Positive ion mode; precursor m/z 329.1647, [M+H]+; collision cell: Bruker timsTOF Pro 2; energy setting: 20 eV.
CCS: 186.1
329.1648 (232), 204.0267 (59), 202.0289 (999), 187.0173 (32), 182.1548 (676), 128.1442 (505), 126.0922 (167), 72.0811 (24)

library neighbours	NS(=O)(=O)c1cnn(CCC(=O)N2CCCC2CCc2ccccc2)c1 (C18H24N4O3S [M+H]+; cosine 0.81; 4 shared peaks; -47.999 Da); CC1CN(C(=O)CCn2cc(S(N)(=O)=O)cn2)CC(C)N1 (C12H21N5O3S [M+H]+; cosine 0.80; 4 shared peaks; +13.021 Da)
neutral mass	328.1569
formula	C14H24N4O3S
fragments	187.0173 C6H7N2O3S+, 182.1548 C11H20NO+, 128.1442 C8H18N+, 126.0922 C7H12NO+
rdbe	5
groups	amide; sulfonamide; pyrazole
smiles	CC(C)CCN(C(=O)CCn1cc(S(N)(=O)=O)cn1)C1CC1
